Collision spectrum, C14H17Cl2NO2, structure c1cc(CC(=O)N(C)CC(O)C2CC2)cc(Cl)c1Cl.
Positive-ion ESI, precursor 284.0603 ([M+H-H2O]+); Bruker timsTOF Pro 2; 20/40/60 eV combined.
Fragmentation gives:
strong (>30%): 98.097 158.977
medium (5-30%): 284.061 123.000 68.050 83.073 89.039
weak (<5%): 82.065 67.054 99.000
CCS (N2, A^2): 163.1
